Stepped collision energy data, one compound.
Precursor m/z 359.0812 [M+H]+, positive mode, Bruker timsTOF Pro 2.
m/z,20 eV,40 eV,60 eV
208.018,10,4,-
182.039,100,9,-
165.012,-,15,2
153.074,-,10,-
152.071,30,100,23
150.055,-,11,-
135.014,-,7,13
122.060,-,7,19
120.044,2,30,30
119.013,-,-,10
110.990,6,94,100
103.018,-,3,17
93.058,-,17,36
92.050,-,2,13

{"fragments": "182.039 C7H8N3OS+; 165.012 C7H5N2OS+; 152.071 C8H10NO2+; 150.055 C8H8NO2+; 122.060 C7H8NO+; 120.044 C7H6NO+; 119.013 C7H3O2+; 103.018 C7H3O+", "formula": "C16H14N4O4S", "smiles": "COC(=O)c1ccc(NC(=O)NCc2noc(-c3cccs3)n2)cc1"}
